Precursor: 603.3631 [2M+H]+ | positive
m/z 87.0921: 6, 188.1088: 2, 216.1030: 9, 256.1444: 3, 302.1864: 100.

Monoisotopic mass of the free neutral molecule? 301.1790. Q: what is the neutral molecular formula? C17H23N3O2. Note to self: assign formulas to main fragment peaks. 302.1864 C17H24N3O2+; 216.1030 C13H14NO2+; 87.0921 C4H11N2+. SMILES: C1(N)CCN(C(=O)C2CCN(c3ccc(C)c(C)c3)C2=O)C1. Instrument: Bruker timsTOF Pro 2. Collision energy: stepped 20/40/60 eV. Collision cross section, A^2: 245.3.
